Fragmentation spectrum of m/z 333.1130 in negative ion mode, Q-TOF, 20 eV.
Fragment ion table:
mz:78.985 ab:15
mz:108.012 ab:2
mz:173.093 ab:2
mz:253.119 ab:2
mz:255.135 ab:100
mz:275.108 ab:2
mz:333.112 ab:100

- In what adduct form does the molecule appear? [M-H]-
- Molecular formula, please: C13H22N2O6S
- Which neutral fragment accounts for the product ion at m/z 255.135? CH2O2S
- Structure, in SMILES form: CS(=O)(=O)N(CC(=O)O)CC1CN(C(=O)CC2CC2)CCO1
